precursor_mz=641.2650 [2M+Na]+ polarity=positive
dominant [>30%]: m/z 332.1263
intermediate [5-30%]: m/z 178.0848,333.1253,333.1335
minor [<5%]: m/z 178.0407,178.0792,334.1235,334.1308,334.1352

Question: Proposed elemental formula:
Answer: C16H20FNO4
Question: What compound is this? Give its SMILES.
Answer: C1COCCC1N(CCC(=O)O)C(=O)c1cc(C)ccc1F
Question: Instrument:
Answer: Bruker timsTOF Pro 2
Question: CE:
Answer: 40 eV
Question: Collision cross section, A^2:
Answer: 246.7
